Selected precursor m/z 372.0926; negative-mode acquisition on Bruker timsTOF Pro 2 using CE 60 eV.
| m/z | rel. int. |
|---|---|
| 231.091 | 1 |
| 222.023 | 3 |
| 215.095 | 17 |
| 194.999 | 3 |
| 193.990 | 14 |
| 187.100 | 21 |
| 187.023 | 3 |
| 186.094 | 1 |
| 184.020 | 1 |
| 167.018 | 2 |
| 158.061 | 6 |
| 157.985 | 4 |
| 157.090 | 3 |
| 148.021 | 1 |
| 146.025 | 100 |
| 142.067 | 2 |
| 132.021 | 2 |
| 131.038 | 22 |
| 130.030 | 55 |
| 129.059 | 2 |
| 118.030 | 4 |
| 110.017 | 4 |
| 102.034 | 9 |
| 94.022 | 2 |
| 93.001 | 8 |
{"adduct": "[M-H]-", "formula": "C16H20FNO6S", "fragments": "131.038 C8H5NO-, 130.030 C8H4NO-, 102.034 C7H4N-", "name": "2-{1-[5-(ethanesulfonyl)-2-fluorophenyl]-N-(oxan-4-yl)formamido}acetic acid", "smiles": "CCS(=O)(=O)c1ccc(F)c(C(=O)N(CC(=O)O)C2CCOCC2)c1"}
